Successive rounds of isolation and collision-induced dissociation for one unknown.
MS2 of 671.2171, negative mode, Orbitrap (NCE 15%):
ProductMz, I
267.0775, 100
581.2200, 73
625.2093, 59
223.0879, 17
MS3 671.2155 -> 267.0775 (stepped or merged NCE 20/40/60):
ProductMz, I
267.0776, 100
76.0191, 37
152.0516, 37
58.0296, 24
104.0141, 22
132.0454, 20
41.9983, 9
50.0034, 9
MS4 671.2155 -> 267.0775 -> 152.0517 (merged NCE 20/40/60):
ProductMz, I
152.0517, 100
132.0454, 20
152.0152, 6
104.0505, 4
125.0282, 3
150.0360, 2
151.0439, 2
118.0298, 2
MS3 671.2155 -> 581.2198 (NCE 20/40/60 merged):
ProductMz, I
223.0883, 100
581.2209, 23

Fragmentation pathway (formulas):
C32H33F2N4O10- -(C17H22F2N2O7)-> C15H11N2O3-
C32H33F2N4O10- -(C2H2O4)-> C30H31F2N4O6-
ADDUCT	[M+HCOO]-
FORMULA	C31H32F2N4O8
SMILES	CC(=O)NCC1CN(c2ccc(OCC3(O)CCN(c4cc5c(cc4F)c(=O)c(C(=O)O)cn5C4CC4)CC3)c(F)c2)C(=O)O1
